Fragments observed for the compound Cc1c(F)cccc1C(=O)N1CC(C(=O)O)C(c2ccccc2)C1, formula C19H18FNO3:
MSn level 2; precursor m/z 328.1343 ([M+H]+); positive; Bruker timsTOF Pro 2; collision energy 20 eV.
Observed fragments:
- 30-100%: 328.135 [C19H19FNO3+], 137.040 [C8H6FO+]
- 5-30%: 310.124 [C19H17FNO2+], 174.092
- 0-5%: 109.045 [C7H6F+]
CCS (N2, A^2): 174.3
